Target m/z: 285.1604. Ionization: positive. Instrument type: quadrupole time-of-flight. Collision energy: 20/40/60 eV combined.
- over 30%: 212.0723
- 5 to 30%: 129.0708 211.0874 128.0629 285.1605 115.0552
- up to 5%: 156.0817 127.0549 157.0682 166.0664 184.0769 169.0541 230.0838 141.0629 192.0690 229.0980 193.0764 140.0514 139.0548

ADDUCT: [M+H]+
FORMULA: C17H20N2O2
FRAGMENTS: 212.0723 C13H10NO2+, 211.0874 C13H11N2O+, 184.0769 C12H10NO+, 166.0664 C12H8N+, 156.0817 C11H10N+
RDBE: 9
NAME: N-(butan-2-yl)-6-methyl-2-oxo-5-phenyl-1,2-dihydropyridine-3-carboxamide
SMILES: CCC(C)NC(=O)c1cc(-c2ccccc2)c(C)[nH]c1=O
